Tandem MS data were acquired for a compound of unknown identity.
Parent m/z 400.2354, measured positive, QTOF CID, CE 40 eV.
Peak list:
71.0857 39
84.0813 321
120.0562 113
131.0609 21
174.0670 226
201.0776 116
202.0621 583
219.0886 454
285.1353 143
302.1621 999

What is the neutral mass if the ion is [M+H]+? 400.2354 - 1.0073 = 399.2281 Da.
53 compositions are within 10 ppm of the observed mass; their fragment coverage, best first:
C21H29N5O3 +2.7 ppm, 100%
C18H30FN5O4 -0.1 ppm, 96%
C14H35ClN7O2P +0.7 ppm, 96%
C19H34N3O4P -1.4 ppm, 93%
Consensus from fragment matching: C21H29N5O3 (+2.7 ppm error, RDBE 10).
Product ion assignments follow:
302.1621 C15H20N5O2+, loss of C6H10O
285.1353 C15H17N4O2+, loss of C6H13NO
219.0886 C10H11N4O2+, loss of C11H19NO
202.0621 C10H8N3O2+, loss of C11H22N2O
201.0776 C10H9N4O+, loss of C11H21NO2
174.0670 C9H8N3O+, loss of C12H22N2O2
84.0813 C5H10N+, loss of C16H20N4O3; tetrahydropyridinium (piperidine type)
The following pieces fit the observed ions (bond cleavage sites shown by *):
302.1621 *N1CCC(NC(=O)CCc2nc(-c3ccncc3)no2)CC1
285.1353 *CCC(CC*)NC(=O)CCc1nc(-c2ccncc2)no1
219.0886 *NC(=O)CCc1nc(-c2ccncc2)no1
202.0621 *C(=O)CCc1nc(-c2ccncc2)no1
Structure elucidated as CCC(CC)C(=O)N1CCC(NC(=O)CCc2nc(-c3ccncc3)no2)CC1; its formula is C21H29N5O3.
